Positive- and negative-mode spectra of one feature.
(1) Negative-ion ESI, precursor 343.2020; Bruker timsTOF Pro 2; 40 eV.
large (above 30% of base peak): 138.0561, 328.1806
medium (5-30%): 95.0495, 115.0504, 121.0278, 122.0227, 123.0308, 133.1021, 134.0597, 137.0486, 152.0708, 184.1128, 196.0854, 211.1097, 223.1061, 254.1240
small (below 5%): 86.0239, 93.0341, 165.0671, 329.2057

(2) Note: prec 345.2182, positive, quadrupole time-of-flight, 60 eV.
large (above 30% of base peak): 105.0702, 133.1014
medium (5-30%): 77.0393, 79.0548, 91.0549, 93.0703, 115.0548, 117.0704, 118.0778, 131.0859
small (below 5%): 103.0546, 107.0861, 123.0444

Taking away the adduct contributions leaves 344.2093 from 343.2020 as [M-H]-; 344.2109 from 345.2182 as [M+H]+.
Formula: C20H28N2O3
Dominant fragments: from the [M-H]- precursor, 328.1806 C19H24N2O3-; 152.0708 C8H10NO2-; 138.0561 C7H8NO2-; 133.1021 C10H13-; 95.0495 C6H7O-
Suggested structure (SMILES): Cc1cc(C)c(CNC(CO)CNC(=O)c2cc(C)oc2C)c(C)c1
Can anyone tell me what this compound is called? N-[(2S)-3-hydroxy-2-{[(2,4,6-trimethylphenyl)methyl]amino}propyl]-2,5-dimethylfuran-3-carboxamide
